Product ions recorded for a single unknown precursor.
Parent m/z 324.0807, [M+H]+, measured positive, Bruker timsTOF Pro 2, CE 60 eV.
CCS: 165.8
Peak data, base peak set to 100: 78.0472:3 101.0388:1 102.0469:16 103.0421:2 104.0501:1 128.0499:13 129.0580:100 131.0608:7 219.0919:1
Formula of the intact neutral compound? C17H13N3O2S. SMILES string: N#CCc1ccc(NS(=O)(=O)c2ccc3ncccc3c2)cc1.
